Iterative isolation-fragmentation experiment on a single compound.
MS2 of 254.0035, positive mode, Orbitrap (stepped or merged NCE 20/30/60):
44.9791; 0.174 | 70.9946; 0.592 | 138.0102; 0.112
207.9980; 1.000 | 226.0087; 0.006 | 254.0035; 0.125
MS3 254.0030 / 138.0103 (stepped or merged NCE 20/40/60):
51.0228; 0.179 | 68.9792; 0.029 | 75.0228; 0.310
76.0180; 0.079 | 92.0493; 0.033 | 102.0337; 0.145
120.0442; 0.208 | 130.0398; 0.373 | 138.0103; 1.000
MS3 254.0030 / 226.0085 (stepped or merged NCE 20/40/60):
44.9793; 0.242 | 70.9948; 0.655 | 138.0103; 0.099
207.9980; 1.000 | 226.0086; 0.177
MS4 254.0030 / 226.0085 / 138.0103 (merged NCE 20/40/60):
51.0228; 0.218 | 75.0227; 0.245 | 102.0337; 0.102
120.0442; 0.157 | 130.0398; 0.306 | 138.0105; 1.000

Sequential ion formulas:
C11H9ClNO2S+, minus CO gives C10H9ClNOS+
{"adduct": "[M+H]+", "formula": "C11H8ClNO2S", "smiles": "O=C(O)Cc1csc(-c2ccccc2Cl)n1"}
